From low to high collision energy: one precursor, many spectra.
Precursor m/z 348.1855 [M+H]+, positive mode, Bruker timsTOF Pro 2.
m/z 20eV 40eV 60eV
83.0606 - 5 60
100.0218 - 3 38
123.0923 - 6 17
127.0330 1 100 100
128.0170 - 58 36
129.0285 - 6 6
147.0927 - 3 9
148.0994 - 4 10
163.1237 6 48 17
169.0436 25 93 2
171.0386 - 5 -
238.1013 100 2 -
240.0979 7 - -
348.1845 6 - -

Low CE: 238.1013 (C11H16N3OS+) most intense. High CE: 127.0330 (C5H7N2S+) most intense.
{"fragments": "238.1013 C11H16N3OS+; 169.0436 C7H9N2OS+; 163.1237 C10H15N2+; 148.0994 C9H12N2+; 127.0330 C5H7N2S+; 123.0923 C7H11N2+; 100.0218 C4H6NS+", "formula": "C17H25N5OS", "smiles": "CC(=O)N(C)c1nc(CN2CCCC2c2c(C)nn(C)c2C)cs1"}
